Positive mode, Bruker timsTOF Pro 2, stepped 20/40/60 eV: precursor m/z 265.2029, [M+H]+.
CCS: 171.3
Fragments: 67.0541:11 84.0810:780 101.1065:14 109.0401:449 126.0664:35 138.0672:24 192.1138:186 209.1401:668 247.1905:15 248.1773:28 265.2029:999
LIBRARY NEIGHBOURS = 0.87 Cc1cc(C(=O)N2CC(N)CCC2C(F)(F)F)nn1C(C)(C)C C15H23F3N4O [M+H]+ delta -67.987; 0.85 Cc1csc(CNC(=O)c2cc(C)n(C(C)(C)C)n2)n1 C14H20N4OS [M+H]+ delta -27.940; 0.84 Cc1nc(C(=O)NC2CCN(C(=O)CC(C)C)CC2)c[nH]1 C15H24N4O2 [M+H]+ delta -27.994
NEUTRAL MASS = 264.1950
FORMULA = C14H24N4O
FRAGMENTS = 209.1401 C10H17N4O+, 192.1138 C10H14N3O+, 109.0401 C5H5N2O+, 84.0810 C5H10N+
SMILES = Cc1cc(C(=O)N2CCCC(N)C2)nn1C(C)(C)C
